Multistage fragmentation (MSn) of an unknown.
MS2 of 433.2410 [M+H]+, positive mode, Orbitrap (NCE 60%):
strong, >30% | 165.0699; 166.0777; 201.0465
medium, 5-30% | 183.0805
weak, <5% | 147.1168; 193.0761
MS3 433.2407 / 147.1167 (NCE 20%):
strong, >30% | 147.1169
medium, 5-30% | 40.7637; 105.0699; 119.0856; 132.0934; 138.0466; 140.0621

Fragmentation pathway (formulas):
C28H34ClN2+, minus C17H19ClN2 gives C11H15+
FORMULA: C28H33ClN2
SMILES: CC(C)(C)c1ccc(CN2CCN(C(c3ccccc3)c3ccc(Cl)cc3)CC2)cc1
NAME: Buclizine
